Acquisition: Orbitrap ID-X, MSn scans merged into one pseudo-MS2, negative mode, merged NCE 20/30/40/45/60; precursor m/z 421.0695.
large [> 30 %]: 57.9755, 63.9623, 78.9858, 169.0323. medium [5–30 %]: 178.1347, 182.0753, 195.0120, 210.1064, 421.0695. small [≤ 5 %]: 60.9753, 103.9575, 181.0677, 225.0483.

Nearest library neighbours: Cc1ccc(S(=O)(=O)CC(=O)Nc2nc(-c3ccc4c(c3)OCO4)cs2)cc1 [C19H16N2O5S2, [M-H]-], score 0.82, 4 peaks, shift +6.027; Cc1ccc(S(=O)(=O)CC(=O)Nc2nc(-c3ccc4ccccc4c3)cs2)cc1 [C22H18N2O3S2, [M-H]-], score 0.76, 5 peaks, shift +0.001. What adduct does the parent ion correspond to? [M-H]-. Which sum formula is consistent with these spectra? C18H23BrN4OS. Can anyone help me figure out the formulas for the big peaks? 210.1064 C10H16N3S-, 178.1347 C10H16N3-, 57.9755 CNS-. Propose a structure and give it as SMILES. CCn1c(SCC(=O)Nc2ccc(Br)cc2)nnc1C1CCCCC1.
